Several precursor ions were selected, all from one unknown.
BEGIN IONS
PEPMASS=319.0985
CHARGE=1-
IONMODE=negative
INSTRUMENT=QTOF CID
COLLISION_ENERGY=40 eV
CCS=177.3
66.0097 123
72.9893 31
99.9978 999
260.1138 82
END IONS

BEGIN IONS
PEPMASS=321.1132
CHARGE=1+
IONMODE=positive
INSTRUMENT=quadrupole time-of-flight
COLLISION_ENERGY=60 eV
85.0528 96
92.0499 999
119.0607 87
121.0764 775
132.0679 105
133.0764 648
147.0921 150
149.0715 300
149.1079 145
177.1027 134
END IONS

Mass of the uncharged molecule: 320.1058 from 319.0985 as [M-H]-, 320.1059 from 321.1132 as [M+H]+.
Q: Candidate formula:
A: C13H16N6O2S
Q: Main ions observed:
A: from the [M-H]- precursor, 99.9978 C2H2N3S-
Q: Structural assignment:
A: O=C(NCc1cccnc1N1CCOCC1)Nc1nncs1
